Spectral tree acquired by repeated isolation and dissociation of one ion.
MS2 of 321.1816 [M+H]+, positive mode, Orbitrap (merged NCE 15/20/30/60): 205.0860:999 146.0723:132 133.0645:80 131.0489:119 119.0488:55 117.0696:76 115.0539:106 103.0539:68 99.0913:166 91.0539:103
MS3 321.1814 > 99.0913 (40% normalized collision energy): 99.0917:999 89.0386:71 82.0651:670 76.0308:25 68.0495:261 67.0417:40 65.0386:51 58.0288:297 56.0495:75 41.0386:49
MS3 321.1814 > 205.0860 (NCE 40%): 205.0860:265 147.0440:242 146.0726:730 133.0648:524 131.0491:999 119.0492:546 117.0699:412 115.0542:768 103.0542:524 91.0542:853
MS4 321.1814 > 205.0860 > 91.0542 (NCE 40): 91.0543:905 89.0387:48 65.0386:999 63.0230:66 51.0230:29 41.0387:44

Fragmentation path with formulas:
C17H25N2O4+ -(C12H14O4)-> C5H11N2+
C17H25N2O4+ -(C5H12N2O)-> C12H13O3+ -(C5H6O3)-> C7H7+
What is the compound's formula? C17H24N2O4
SMILES: C=CCc1cc(C(=O)NCCCC(=O)NC)cc(OC)c1OC
